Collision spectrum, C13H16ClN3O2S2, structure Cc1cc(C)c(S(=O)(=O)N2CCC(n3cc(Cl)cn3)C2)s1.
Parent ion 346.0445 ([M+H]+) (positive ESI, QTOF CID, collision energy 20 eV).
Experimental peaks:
strong (>30%): 234.0108
medium (5-30%): 111.0269 174.9890 346.0452
weak (<5%): 282.0837
